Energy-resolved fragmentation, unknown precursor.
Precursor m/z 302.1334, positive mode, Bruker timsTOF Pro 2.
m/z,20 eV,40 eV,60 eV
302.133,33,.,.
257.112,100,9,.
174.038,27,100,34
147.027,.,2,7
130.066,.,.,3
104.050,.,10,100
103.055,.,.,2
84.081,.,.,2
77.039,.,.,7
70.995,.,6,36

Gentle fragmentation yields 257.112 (C15H17N2S+) as the main ion, while stronger fragmentation makes 104.050 (C7H6N+) the main ion.
Adduct	[M+H]+
Formula	C16H19N3OS
Smiles	NC(=O)C1CCCCN1Cc1csc(-c2ccccc2)n1
